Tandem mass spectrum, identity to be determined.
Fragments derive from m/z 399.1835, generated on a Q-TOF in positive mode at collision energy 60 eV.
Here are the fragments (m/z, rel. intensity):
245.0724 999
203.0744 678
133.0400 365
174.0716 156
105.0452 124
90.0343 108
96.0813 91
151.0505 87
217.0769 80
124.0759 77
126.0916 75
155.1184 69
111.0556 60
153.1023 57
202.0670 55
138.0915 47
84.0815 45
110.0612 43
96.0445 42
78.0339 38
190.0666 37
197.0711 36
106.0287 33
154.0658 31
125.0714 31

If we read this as [M+H]+, the neutral should be 399.1835 - 1.0073 = 398.1762 Da.
Taking C21H23FN4O3 from the 106 candidates at 10 ppm (+2.0 ppm error, RDBE 12).
Interpreting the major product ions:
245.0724 C13H10FN2O2+, loss of C8H14N2O
174.0716 C11H9FN+, loss of C10H15N3O3
151.0505 C7H7N2O2+, loss of C14H17FN2O
133.0400 C7H5N2O+, loss of C14H19FN2O2
105.0452 C6H5N2+, loss of C15H19FN2O3
96.0813 C6H10N+, loss of C15H14FN3O3
90.0343 C6H4N+, loss of C15H20FN3O3
Assigned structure C1(=O)C2CCCN(C(=O)NCc3ccnc(Oc4ccc(F)cc4)c3)C2CN1C; molecular formula C21H23FN4O3.
